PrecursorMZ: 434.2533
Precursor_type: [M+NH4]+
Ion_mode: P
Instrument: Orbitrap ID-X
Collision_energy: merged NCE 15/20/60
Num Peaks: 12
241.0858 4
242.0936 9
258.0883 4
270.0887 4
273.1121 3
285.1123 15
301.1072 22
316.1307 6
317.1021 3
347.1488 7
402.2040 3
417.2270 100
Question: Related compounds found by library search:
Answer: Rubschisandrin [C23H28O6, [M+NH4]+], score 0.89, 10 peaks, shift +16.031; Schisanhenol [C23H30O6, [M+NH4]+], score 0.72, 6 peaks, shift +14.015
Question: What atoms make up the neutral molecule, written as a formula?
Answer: C24H32O6
Question: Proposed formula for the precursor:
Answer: C24H36NO6+
Question: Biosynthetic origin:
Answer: Shikimates and Phenylpropanoids / Lignans
Question: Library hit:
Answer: schisandrin A
Question: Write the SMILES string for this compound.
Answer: COc1cc2c(c(OC)c1OC)-c1c(cc(OC)c(OC)c1OC)CC(C)C(C)C2
Question: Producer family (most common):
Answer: Schisandraceae
